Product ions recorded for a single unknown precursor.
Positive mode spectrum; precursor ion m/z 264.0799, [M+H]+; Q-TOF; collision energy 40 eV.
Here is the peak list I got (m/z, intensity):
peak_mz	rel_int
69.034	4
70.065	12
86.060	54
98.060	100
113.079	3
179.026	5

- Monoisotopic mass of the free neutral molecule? 263.0728
- Formula, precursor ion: C12H14N3O2S+
- Fragment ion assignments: 98.060 C5H8NO+; 86.060 C4H8NO+; 70.065 C4H8N+
- Assign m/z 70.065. C4H8N+
- If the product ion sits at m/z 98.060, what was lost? C7H6N2OS
- Which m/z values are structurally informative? 70.065 = pyrrolinium (proline/pyrrolidine immonium)
- Determine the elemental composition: C12H13N3O2S
- How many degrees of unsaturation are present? 8
- Functional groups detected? lactam, thiophene
- What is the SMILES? O=C1CCCN1CCc1nc(-c2ccsc2)no1
